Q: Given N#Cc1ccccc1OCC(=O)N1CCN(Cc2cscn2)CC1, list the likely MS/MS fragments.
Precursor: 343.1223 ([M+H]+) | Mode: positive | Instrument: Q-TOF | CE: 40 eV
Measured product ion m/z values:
MZ, Relative
70.995, 12
84.068, 7
85.052, 5
98.006, 100
100.002, 5
126.079, 7
127.033, 8
132.044, 2
140.041, 3
141.048, 3
145.040, 9
184.091, 6
203.082, 7
246.123, 5
258.123, 4
289.109, 8
CCS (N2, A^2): 177.9
